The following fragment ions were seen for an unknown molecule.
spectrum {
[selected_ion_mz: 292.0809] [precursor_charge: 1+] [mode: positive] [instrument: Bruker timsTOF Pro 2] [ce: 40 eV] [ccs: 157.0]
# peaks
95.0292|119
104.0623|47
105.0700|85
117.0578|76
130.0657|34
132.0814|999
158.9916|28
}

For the [M+H]+ case the neutral comes to 292.0809 - 1.0073 = 291.0736 Da.
Of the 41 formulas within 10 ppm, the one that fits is C15H14FNO2S (+2.4 ppm, RDBE 9).
Peak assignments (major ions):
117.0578 C8H7N+, loss of C7H8FO2S
105.0700 C8H9+, loss of C7H6FNO2S
104.0623 C8H8+, loss of C7H7FNO2S
95.0292 C6H4F+, loss of C9H11NO2S
Which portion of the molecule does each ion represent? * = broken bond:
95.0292 *c1ccccc1F
In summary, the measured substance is O=S(=O)(c1ccccc1F)N1CCc2ccccc2C1, of composition C15H14FNO2S.
